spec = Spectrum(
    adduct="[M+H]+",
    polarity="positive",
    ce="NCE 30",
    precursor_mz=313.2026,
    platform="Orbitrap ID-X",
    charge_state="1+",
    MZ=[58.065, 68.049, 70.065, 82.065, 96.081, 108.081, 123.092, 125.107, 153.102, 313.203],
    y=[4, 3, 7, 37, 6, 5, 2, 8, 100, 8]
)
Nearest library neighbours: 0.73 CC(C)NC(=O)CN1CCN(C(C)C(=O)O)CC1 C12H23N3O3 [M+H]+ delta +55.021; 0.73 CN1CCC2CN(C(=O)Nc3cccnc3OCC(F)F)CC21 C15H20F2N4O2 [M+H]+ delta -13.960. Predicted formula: C18H24N4O. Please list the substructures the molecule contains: lactam; tertiary amine; benzene ring; imidazole. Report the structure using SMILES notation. CC(C)c1nc2ccccc2n1C1CN(C2CCCNC2=O)C1.
